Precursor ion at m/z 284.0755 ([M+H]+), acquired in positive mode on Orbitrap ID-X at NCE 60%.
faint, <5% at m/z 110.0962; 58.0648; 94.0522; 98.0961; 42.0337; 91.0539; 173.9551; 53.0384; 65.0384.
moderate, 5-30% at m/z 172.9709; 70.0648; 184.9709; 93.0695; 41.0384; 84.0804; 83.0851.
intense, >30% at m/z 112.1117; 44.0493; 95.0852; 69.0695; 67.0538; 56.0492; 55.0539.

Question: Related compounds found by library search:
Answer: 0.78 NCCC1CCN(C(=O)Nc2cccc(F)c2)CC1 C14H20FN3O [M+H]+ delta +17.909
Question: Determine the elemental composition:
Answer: C12H18BrN3
Question: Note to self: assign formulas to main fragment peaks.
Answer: 172.9709 C5H6BrN2+, 112.1117 C7H14N+, 95.0852 C7H11+, 69.0695 C5H9+, 67.0538 C5H7+, 56.0492 C3H6N+, 55.0539 C4H7+, 44.0493 C2H6N+
Question: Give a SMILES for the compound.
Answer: CC1CCC(CNc2ccc(Br)cn2)NC1
